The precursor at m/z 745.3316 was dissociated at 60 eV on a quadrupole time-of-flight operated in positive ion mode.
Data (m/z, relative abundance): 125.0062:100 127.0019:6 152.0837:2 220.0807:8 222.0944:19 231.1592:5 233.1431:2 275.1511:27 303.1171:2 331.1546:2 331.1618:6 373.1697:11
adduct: [2M+H]+
formula: C19H24N4O2S
groups: amide; thiophene; pyrimidine
smiles: C(=O)(c1ccc(C)s1)N1CCCC(N(Cc2cncnc2)C(C)=O)CC1
name: N-[1-(5-methylthiophene-2-carbonyl)azepan-4-yl]-N-[(pyrimidin-5-yl)methyl]acetamide
